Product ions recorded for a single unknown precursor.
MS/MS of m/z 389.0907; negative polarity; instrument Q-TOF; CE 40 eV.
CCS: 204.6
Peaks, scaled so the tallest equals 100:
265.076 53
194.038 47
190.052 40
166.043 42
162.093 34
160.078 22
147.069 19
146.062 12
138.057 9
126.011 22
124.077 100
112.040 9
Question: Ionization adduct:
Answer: [M-H]-
Question: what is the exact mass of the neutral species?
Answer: 390.0982
Question: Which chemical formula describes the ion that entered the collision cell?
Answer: C19H18ClN2O5-
Question: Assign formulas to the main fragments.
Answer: 265.076 C13H14ClN2O2-, 194.038 C10H9ClNO-, 190.052 C10H8NO3-, 166.043 C9H9ClN-, 162.093 C10H12NO-, 160.078 C10H10NO-, 126.011 C6H5ClN-, 124.077 C7H10NO-
Question: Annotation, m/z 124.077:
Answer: C7H10NO-
Question: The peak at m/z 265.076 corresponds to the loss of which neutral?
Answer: C6H4O3
Question: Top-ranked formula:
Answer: C19H19ClN2O5
Question: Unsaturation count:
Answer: 11
Question: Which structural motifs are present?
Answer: carboxylic acid, amide, lactam, benzene ring, furan, aryl chloride
Question: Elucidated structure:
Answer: Cc1oc(CN(C)C(=O)C2CCN(c3ccc(Cl)cc3)C2=O)cc1C(=O)O
